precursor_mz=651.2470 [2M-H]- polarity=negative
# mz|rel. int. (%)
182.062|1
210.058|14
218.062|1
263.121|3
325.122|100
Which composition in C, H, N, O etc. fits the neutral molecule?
C15H19FN2O5
Annotate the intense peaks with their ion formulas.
210.058 C10H9FNO3-
Which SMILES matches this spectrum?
COc1ccc(C(=O)N2CC(O)C(N(C)CC(=O)O)C2)cc1F
Instrument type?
Bruker timsTOF Pro 2
Collision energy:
20/40/60 eV combined
Collision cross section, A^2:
246.9
